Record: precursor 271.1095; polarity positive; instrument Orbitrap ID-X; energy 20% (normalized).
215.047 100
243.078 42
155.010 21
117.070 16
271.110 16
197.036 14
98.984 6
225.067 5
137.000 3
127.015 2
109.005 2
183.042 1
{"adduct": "[M+H]+", "neutral_mass": "270.1021", "candidate_formulas": "C14H19ClO3 (-0.2 ppm), C13H19O4P (+0.5 ppm), C12H21ClF2S (+0.6 ppm), C12H15FN2O4 (+2.4 ppm), C10H20FO5P (-3.8 ppm); 14 CHNOPSFCl formulas within 5 ppm", "formula": "C13H19O4P", "neutral_losses": "C2H4 (ethylene) to 243.078", "smiles": "CCOP(=O)(OCC)C(C)C(=O)c1ccccc1"}
